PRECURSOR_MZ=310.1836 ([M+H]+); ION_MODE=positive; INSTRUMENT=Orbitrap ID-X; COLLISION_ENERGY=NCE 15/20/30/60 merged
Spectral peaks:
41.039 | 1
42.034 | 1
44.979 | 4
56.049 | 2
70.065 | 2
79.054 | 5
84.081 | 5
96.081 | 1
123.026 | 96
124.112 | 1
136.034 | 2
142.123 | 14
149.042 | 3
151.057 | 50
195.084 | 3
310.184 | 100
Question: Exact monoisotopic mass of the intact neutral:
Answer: 309.1763
Question: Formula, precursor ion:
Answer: C17H28NO2S+
Question: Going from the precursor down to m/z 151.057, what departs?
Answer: C8H17NO2
Question: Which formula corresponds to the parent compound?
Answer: C17H27NO2S
Question: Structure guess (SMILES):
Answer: Cc1ccc(SCCOCCN2CC(C)OC(C)C2)cc1
